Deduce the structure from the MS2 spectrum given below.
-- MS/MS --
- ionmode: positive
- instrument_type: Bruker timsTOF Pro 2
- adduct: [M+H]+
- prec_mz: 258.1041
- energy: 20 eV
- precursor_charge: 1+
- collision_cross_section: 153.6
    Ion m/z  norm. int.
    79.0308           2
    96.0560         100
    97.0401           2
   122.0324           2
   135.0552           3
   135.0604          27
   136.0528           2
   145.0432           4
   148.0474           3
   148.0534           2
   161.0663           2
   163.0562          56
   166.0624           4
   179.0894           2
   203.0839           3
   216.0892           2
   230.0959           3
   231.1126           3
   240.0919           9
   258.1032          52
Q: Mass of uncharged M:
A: 257.0964
Q: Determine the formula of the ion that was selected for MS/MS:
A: C14H13FN3O+
Q: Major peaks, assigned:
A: 240.0919 C14H11FN3+; 163.0562 C10H8FO+; 145.0432 C10H6F+; 135.0604 C9H8F+; 135.0552 C7H7N2O+; 96.0560 C4H6N3+
Q: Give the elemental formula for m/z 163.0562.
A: C10H8FO+
Q: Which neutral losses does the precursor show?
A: H2O (water) to 240.0919
Q: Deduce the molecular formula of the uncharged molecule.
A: C14H12FN3O
Q: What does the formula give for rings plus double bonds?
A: 10
Q: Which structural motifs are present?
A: amide; benzene ring; aryl fluoride
Q: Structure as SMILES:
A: O=C(Nc1cnccn1)C1CC1c1cccc(F)c1
Q: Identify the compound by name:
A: 2-(3-fluorophenyl)-N-(pyrazin-2-yl)cyclopropane-1-carboxamide
